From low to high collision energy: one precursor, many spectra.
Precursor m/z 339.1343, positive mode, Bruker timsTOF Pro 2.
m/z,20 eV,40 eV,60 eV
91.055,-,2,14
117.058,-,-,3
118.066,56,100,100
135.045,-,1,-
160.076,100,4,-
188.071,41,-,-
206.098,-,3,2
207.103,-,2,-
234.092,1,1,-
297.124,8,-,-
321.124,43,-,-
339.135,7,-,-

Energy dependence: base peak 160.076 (C10H10NO+) at low CE -> 118.066 (C8H8N+) at high CE.
ADDUCT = [M+H]+
FRAGMENTS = 321.124 C19H17N2O3+; 188.071 C11H10NO2+; 160.076 C10H10NO+; 118.066 C8H8N+; 91.055 C7H7+
FORMULA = C19H18N2O4
SMILES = C(C)(=O)N1c2ccccc2CC1C(=O)NCc1cccc(C(=O)O)c1
NAME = 3-({[(2S)-1-acetyl-2,3-dihydro-1H-indol-2-yl]formamido}methyl)benzoic acid
